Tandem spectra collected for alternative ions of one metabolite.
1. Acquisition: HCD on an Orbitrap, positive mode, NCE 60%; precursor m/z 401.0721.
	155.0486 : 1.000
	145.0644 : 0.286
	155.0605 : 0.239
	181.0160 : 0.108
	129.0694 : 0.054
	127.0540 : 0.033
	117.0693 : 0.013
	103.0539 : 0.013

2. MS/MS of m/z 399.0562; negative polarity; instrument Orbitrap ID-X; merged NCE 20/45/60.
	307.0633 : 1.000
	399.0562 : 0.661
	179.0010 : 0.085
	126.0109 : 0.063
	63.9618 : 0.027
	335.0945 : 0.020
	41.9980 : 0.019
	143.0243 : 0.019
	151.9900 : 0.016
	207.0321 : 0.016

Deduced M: 400.0648 from 401.0721 as [M+H]+; 400.0635 from 399.0562 as [M-H]-.
Question: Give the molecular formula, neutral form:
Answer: C20H17ClN2O3S
Question: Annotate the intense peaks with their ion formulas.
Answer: from the [M+H]+ precursor, 181.0160 C8H6ClN2O+; 129.0694 C10H9+; 127.0540 C10H7+
Question: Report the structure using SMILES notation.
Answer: O=C(Nc1ccc(Cl)c(N2CCCS2(=O)=O)c1)c1cccc2ccccc12
